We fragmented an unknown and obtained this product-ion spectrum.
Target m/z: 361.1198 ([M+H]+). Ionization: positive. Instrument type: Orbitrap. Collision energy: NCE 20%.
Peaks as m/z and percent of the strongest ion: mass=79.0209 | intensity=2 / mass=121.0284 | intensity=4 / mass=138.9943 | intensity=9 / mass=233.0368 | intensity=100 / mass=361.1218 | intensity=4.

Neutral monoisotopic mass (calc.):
360.1128
Which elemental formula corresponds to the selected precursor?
C20H22ClO4+
Key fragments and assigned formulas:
233.0368 C13H10ClO2+; 138.9943 C7H4ClO+; 121.0284 C7H5O2+
Write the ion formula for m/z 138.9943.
C7H4ClO+
Which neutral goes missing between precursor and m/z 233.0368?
C7H12O2
Proposed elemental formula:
C20H21ClO4
Ring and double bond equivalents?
10
So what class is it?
Benzenoids > Benzene and substituted derivatives > Benzophenones
Functional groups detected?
ester; ketone; benzene ring; aryl chloride
Best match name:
fenofibrate
Elucidated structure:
CC(C)OC(=O)C(C)(C)Oc1ccc(C(=O)c2ccc(Cl)cc2)cc1
